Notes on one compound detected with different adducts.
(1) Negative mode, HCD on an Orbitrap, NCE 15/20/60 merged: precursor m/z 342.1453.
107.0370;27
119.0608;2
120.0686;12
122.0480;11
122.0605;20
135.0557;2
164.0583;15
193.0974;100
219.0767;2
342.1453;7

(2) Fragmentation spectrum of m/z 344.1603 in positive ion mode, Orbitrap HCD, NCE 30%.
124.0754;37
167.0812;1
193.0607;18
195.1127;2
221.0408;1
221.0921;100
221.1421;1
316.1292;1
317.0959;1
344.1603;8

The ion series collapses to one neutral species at 343.1526 from 342.1453 as [M-H]-, 343.1530 from 344.1603 as [M+H]+.
Neutral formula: C18H21N3O4. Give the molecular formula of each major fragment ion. from the [M+H]+ precursor, 221.0921 C11H13N2O3+; 193.0607 C9H9N2O3+; 124.0754 C7H10NO+. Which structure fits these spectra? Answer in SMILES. CCOC(=O)c1cc(NC(=O)Nc2cccc(OC)c2)c(C)nc1C.
